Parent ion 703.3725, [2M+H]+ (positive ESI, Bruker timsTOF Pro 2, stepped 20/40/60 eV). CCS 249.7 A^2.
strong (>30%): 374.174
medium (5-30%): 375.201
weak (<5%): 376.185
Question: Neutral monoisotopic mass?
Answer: 351.1834
Question: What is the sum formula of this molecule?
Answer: C22H25NO3
Question: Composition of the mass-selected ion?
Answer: C44H51N2O6+
